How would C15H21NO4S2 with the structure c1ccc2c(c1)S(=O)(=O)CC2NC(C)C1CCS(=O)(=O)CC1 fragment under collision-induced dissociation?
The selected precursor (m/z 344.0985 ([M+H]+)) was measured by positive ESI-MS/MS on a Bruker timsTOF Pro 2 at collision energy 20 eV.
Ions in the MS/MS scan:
m/z 344.0985 intensidad 100 C15H22NO4S2+; m/z 184.0429 intensidad 10 C8H10NO2S+; m/z 180.0868 intensidad 3; m/z 178.0899 intensidad 46 C7H16NO2S+; m/z 167.0162 intensidad 17 C8H7O2S+; m/z 163.0598 intensidad 4; m/z 161.0634 intensidad 68 C7H13O2S+; m/z 97.1017 intensidad 2 C7H13+; m/z 95.0857 intensidad 14 C7H11+.
